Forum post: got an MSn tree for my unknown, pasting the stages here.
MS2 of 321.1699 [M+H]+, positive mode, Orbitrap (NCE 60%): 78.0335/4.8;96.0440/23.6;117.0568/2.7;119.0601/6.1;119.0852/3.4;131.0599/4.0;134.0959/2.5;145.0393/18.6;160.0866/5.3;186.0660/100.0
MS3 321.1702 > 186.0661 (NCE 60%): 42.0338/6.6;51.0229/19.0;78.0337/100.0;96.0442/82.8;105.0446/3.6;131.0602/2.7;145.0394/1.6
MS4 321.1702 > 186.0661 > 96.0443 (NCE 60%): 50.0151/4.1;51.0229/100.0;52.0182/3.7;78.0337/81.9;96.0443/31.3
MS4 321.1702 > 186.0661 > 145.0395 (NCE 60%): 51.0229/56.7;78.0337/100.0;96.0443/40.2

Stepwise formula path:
C19H21N4O+ -(C9H13N)-> C10H8N3O+ -(C2H3N)-> C8H5N2O+
1. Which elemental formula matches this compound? C19H20N4O
2. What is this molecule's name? N-mesityl-5-methyl-1-(2-pyridinyl)-1H-pyrazole-4-carboxamide
3. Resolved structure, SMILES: Cc1cc(C)c(NC(=O)c2cnn(-c3ccccn3)c2C)c(C)c1
